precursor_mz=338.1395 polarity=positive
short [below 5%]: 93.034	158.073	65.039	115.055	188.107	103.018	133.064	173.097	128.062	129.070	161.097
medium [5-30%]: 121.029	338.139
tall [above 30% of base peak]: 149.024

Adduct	[M+H]+
Formula	C20H19NO4
Name	4-({6'-methoxy-2',3'-dihydro-1'H-spiro[cyclopropane-1,4'-isoquinolin]-2'-yl}carbonyl)benzoic acid
Smiles	COc1ccc2c(c1)C1(CC1)CN(C(=O)c1ccc(C(=O)O)cc1)C2
Instrument	Bruker timsTOF Pro 2
Collision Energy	20/40/60 eV combined
Ccs	185.7
